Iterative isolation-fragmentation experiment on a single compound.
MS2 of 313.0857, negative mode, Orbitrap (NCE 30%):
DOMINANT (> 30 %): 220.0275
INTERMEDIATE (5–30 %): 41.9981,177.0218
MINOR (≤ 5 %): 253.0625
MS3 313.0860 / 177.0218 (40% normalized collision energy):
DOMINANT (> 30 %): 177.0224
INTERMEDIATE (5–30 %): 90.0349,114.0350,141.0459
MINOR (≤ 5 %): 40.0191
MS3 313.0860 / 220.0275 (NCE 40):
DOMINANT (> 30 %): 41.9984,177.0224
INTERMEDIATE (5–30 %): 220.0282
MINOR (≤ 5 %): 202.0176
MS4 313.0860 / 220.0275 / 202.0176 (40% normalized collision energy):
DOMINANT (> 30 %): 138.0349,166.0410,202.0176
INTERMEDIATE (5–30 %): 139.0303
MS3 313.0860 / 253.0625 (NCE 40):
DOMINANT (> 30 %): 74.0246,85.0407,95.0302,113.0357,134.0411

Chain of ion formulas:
C16H14ClN4O-, minus C7H8N2O gives C9H6ClN2-
C16H14ClN4O-, minus C6H7N gives C10H7ClN3O-, minus H2O gives C10H5ClN3-
Question: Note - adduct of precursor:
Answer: [M-H]-
Question: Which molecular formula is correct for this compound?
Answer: C16H15ClN4O
Question: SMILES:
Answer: CC(NC(=O)c1cn[nH]c1-c1cccc(Cl)c1)c1ccc[nH]1
